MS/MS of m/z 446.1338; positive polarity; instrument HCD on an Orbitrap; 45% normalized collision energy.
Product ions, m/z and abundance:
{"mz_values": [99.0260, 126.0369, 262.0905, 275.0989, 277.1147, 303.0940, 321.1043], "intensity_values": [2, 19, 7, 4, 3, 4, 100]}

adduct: [M]+
formula: C26H25NO2PS+
fragments: 321.1043 C20H18O2P+; 303.0940 C20H16OP+; 275.0989 C19H16P+; 126.0369 C6H8NS+
groups: ester; benzene ring; thiazole
smiles: c1cccc([P+](CC(=O)OCCc2scnc2C)(c2ccccc2)c2ccccc2)c1
